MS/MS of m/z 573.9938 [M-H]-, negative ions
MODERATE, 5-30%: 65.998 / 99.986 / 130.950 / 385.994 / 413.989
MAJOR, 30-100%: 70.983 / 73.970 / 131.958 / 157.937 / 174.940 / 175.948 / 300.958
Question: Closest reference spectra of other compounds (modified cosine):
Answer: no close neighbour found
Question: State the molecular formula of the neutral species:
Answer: C17H17N7O8S4
Question: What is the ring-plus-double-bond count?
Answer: 13
Question: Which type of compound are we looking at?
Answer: Organoheterocyclic compounds > Lactams > Beta lactams
Question: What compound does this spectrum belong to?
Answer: cefotetan
Question: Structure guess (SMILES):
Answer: COC1(NC(=O)C2SC(=C(C(N)=O)C(=O)O)S2)C(=O)N2C(C(=O)O)=C(CSc3nnnn3C)CSC21
Question: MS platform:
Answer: Orbitrap ID-X, MSn scans merged into one pseudo-MS2
Question: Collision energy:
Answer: merged NCE 15/20/40/60
